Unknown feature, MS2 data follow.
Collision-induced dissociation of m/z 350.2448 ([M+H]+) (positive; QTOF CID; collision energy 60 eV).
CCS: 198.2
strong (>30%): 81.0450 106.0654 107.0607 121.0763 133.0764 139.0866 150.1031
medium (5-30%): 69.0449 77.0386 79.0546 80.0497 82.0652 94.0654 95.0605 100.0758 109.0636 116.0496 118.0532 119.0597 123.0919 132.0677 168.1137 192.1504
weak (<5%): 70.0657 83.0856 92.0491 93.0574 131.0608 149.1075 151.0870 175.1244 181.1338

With [M+H]+ as the ion type, we get M = 350.2448 - 1.0073 = 349.2375.
Formula: C19H31N3O3, +2.8 ppm, RDBE 6 (one of 17 candidates at 10 ppm).
Explained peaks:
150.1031 C8H12N3+, loss of C11H20O3
139.0866 C7H11N2O+, loss of C12H21NO2
133.0764 C8H9N2+, loss of C11H23NO3
121.0763 C7H9N2+, loss of C12H23NO3
107.0607 C6H7N2+, loss of C13H25NO3
106.0654 C7H8N+, loss of C12H24N2O3
81.0450 C4H5N2+, loss of C15H27NO3
Note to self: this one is C1(CO)CN(C(=O)COC2CCCCC2)CC1c1cnn(C(C)C)c1, C19H31N3O3.
